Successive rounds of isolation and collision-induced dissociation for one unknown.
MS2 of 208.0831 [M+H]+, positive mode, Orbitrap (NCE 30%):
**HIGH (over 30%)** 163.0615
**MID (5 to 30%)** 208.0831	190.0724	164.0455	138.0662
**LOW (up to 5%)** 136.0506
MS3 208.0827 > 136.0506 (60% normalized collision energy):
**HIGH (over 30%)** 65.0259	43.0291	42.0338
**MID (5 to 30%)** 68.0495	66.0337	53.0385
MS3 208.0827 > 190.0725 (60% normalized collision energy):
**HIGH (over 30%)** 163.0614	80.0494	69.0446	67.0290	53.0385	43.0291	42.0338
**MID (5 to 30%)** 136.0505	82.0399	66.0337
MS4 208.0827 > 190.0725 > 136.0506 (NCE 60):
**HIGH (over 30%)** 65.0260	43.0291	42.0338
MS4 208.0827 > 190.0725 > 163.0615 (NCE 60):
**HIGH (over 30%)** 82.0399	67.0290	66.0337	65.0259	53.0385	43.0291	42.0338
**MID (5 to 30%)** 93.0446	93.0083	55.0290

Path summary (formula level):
C8H10N5O2+ -(H2O)-> C8H8N5O+ -(C2H2N2)-> C6H6N3O+
C8H10N5O2+ -(H2O)-> C8H8N5O+ -(CHN)-> C7H7N4O+
formula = C8H9N5O2
smiles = C(=O)(O)c1c(C)nn(C)c1-n1cncn1
